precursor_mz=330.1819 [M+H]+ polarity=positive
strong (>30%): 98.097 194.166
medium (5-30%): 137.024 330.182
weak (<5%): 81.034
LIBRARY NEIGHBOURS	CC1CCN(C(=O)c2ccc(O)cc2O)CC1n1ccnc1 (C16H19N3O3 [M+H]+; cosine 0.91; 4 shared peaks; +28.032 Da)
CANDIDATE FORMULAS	C18H23N3O3 (+2.1 ppm), C13H29FNO5P (-6.4 ppm), C14H29ClFNO4 (-7.0 ppm); 35 CHNOPSFCl formulas within 10 ppm
FORMULA	C18H23N3O3
PRECURSOR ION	C18H24N3O3+
SMILES	Cc1cc(C)n(CC2CCN(C(=O)c3c(O)cccc3O)CC2)n1
INSTRUMENT	Bruker timsTOF Pro 2
COLLISION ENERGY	20/40/60 eV combined
CCS	173.1
